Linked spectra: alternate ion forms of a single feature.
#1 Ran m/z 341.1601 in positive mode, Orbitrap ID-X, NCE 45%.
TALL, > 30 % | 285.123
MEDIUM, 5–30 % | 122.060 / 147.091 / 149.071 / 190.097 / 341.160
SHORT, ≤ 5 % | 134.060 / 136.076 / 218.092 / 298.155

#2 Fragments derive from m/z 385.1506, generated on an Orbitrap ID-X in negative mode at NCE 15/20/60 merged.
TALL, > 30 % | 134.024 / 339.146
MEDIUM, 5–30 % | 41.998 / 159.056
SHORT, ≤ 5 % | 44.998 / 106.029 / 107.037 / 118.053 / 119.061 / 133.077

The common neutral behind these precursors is 340.1528 from 341.1601 as [M+H]+; 340.1524 from 385.1506 as [M+HCOO]-.
Q: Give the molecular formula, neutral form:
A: C18H20N4O3
Q: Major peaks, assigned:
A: from the [M+H]+ precursor, 190.097 C10H12N3O+; 149.071 C8H9N2O+; 136.076 C8H10NO+; 122.060 C7H8NO+
Q: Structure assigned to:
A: 2-[2,5-dimethyl-3-(5-methyl-1,3,4-oxadiazol-2-yl)-1H-pyrrol-1-yl]-N-(4-methoxyphenyl)acetamide
Q: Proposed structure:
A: COc1ccc(NC(=O)Cn2c(C)cc(-c3nnc(C)o3)c2C)cc1
